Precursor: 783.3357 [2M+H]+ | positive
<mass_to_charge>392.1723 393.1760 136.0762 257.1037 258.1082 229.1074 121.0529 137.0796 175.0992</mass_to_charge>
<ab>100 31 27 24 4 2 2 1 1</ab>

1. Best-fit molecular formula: C21H21N5O3
2. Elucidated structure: COc1ccccc1N1CC(C(=O)Nc2cnn(Cc3ccncc3)c2)CC1=O
3. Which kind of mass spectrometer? Bruker timsTOF Pro 2
4. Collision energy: 20/40/60 eV combined
5. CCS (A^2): 258.6
